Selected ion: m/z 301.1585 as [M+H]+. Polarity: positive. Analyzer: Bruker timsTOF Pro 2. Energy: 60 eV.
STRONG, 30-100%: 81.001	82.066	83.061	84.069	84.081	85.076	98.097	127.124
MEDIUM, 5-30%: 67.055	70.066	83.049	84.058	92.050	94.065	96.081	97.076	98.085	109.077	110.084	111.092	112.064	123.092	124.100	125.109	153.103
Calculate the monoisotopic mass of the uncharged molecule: 300.1508. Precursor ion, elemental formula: C14H25N2O3S+. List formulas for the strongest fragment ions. 98.097 C6H12N+, 84.081 C5H10N+, 81.001 CH5O2S+. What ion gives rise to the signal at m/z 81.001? CH5O2S+. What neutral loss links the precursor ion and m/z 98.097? C8H13NO3S. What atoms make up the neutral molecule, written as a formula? C14H24N2O3S. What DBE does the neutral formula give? 4. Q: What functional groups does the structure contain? amide, tertiary amine, piperazine. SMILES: N1(C(=O)CC2(CS(C)(=O)=O)CC2)CCN(C2CC2)CC1.
